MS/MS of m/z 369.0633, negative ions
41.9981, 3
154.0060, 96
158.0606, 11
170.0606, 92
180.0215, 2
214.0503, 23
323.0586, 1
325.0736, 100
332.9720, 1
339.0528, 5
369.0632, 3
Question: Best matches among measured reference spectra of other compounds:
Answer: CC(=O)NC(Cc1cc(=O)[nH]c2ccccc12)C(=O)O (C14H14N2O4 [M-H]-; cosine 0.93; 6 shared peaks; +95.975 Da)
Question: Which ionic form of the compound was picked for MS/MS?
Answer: [M-H]-
Question: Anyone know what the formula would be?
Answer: C19H15ClN2O4
Question: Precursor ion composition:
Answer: C19H14ClN2O4-
Question: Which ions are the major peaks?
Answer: 325.0736 C18H14ClN2O2-, 214.0503 C12H8NO3-, 170.0606 C11H8NO-, 158.0606 C10H8NO-, 154.0060 C7H5ClNO-
Question: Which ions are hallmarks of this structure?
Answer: 41.9981 = cyanate
Question: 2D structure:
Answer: O=C(NC(Cc1cc(=O)[nH]c2ccccc12)C(=O)O)c1ccc(Cl)cc1
Question: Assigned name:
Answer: rebamipide
Question: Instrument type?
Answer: Orbitrap ID-X
Question: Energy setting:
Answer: NCE 20
